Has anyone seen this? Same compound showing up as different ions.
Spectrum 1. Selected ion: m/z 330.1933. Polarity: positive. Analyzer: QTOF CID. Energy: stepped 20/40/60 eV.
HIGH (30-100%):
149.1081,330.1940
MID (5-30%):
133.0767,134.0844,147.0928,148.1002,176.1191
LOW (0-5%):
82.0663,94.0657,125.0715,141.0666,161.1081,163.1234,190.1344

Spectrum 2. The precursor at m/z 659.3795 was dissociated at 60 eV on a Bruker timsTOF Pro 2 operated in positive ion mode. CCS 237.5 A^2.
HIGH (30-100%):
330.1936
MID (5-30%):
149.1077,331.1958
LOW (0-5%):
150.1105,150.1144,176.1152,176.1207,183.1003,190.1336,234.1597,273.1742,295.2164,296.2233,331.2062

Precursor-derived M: 329.1860 from 330.1933 as [M+H]+, 329.1861 from 659.3795 as [2M+H]+.
Q: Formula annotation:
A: C17H23N5O2
Q: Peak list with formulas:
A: from the [M+H]+ precursor, 176.1191 C10H14N3+, 149.1081 C9H13N2+, 148.1002 C9H12N2+, 147.0928 C9H11N2+, 133.0767 C8H9N2+
Q: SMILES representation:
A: Cn1c(C2CC2)nc2c1CCN(Cc1cc(=O)n(C)c(=O)n1C)C2
